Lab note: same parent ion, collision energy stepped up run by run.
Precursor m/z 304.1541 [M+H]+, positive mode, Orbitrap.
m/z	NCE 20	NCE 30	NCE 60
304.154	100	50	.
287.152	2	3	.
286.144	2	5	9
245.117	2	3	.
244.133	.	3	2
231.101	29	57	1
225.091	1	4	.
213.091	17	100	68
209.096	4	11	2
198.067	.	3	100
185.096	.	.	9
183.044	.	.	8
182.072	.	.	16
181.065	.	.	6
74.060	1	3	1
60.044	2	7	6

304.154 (C17H22NO4+) dominates at low energy and 198.067 (C13H10O2+) at high energy.
1. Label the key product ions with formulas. 231.101 C14H15O3+, 213.091 C14H13O2+, 209.096 C15H13O+, 198.067 C13H10O2+, 182.072 C13H10O+
2. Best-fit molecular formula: C17H21NO4
3. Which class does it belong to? Amaryllidaceae alkaloids
4. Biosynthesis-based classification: Alkaloids / Tyrosine alkaloids
5. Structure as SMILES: COc1ccc2c3c1OC1CC(O)C=CC31CC[N+](C)([O-])C2
6. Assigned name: Galanthamine N-Oxide
7. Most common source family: Amaryllidaceae
